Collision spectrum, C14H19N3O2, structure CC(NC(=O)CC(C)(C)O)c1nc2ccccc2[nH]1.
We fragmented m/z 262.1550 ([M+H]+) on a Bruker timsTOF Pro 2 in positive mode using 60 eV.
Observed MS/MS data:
65.0391:19[C5H5+] 77.0387:5[C6H5+] 92.0500:100[C6H6N+] 118.0664:4 119.0610:32[C7H7N2+] 128.0509:2[C9H6N+] 145.0768:90[C9H9N2+]
